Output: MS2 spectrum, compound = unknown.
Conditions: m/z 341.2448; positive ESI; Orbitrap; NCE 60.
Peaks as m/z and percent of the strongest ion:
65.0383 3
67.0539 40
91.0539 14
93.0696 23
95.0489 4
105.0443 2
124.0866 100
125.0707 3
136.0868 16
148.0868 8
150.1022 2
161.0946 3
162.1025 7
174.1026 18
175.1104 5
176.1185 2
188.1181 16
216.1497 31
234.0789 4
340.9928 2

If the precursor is [M+H]+, then M = 341.2448 - 1.0073 = 340.2375 Da.
5 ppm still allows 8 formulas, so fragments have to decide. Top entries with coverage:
C19H28N6 -0.1 ppm, 96%
C21H31F3 -0.8 ppm, 26%
C16H29FN6O -3.4 ppm, 77%
C18H32N2O4 +3.9 ppm, 29%
The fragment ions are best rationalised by C19H28N6 (delta -0.1 ppm, RDBE 9).
MS2 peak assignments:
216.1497 C13H18N3+, loss of C6H11N3
188.1181 C11H14N3+, loss of C8H15N3
174.1026 C10H12N3+, loss of C9H17N3
148.0868 C8H10N3+, loss of C11H19N3
136.0868 C7H10N3+, loss of C12H19N3
124.0866 C6H10N3+, loss of C13H19N3
93.0696 C7H9+, loss of C12H20N6
91.0539 C7H7+, loss of C12H22N6
67.0539 C5H7+, loss of C14H22N6
Output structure C12CCC(CC(n3cc(C(C)(C)C)nn3)C1)N2c1nc(C)cc(C)n1, formula C19H28N6.
Positional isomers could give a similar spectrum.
